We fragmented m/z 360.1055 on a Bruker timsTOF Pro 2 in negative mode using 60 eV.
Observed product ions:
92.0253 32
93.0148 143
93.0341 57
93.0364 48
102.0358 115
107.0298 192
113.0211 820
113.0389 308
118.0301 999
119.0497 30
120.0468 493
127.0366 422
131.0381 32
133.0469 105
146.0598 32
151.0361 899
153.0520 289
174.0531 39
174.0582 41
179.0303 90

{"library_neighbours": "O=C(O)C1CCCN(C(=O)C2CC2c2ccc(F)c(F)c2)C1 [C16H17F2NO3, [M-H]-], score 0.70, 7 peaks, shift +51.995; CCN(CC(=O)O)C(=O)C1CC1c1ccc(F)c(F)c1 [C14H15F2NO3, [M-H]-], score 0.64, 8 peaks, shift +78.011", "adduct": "[M-H]-", "neutral_mass": "361.1126", "formula": "C19H17F2NO4", "groups": "carboxylic acid, amide, methoxy, benzene ring, aryl fluoride", "smiles": "COc1ccc(CNC(=O)C2CC2c2ccc(F)c(F)c2)cc1C(=O)O"}
